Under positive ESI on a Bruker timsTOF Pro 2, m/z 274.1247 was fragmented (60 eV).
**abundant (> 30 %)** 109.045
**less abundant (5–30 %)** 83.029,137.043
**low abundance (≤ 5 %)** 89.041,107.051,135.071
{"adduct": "[M+H-H2O]+", "formula": "C16H18FNO3", "fragments": "109.045 C7H6F+", "diagnostic_ions": "109.045 = fluorobenzyl", "smiles": "Cc1cc(F)ccc1C(=O)N1CCC2(CC1)CC2C(=O)O"}
